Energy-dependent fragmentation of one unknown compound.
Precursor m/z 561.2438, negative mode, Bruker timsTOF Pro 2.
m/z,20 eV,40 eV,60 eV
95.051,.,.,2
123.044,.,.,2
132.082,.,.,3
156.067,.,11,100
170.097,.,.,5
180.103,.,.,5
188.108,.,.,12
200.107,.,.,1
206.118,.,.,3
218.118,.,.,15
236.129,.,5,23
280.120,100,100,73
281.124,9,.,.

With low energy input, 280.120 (C14H18NO5-) is the prominent product ion; with high energy input, 156.067 (C7H10NO3-) is.
{"adduct": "[2M-H]-", "fragments": "280.120 C14H18NO5-; 236.129 C13H18NO3-; 218.118 C13H16NO2-; 188.108 C12H14NO-; 156.067 C7H10NO3-", "formula": "C14H19NO5", "smiles": "O=C(O)C1CC2OCCC2N1C(=O)C1CC2CCC1O2"}
